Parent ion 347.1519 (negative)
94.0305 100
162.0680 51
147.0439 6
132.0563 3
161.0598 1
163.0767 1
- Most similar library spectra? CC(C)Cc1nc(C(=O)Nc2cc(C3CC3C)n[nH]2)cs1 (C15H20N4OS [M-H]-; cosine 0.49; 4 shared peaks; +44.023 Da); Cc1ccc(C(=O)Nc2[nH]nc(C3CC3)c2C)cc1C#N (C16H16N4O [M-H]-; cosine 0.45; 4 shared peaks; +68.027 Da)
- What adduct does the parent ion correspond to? [M-H]-
- what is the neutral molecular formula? C20H20N4O2
- Which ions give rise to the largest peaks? 162.0680 C8H8N3O-; 94.0305 C5H4NO-
- From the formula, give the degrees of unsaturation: 13
- Inferred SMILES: Cc1ccc(C(=O)Nc2[nH]nc(C3CC3)c2C)cc1Oc1ccncc1
- Instrument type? Bruker timsTOF Pro 2
- Collision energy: 60 eV
- CCS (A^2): 196.5
